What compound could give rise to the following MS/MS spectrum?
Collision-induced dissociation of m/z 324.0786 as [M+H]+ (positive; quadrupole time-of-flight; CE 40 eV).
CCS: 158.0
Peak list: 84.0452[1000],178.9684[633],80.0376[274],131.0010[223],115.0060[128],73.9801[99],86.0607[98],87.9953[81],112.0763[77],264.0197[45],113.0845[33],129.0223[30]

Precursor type [M+H]+; M(neutral) = 324.0786 - 1.0073 = 323.0713 Da.
Mass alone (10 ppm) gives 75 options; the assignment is C11H18ClN3O4S, error +2.1 ppm, RDBE 4.
Interpretation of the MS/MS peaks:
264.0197 C8H11ClN3O3S+, loss of C3H8O
178.9684 C4H4ClN2O2S+, loss of C7H15NO2
113.0845 C6H11NO+, loss of C5H8ClN2O3S
112.0763 C6H10NO+, loss of C5H9ClN2O3S
86.0607 C4H8NO+, loss of C7H11ClN2O3S
84.0452 C4H6NO+, loss of C7H13ClN2O3S
80.0376 C4H4N2+, loss of C7H15ClNO4S
ID: COCCC1COCCN1S(=O)(=O)c1c(Cl)cnn1C  FORMULA: C11H18ClN3O4S
